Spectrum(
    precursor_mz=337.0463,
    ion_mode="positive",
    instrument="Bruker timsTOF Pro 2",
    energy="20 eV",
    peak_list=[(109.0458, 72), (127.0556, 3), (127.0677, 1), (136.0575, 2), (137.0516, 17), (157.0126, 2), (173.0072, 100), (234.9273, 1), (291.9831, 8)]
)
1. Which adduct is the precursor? [M+H]+
2. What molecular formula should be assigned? C12H11F3N2O4S
3. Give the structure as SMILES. Cc1cc(S(=O)(=O)Nc2c(OC(F)F)noc2C)ccc1F
4. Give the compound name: N-[3-(difluoromethoxy)-5-methyl-1,2-oxazol-4-yl]-4-fluoro-3-methylbenzene-1-sulfonamide
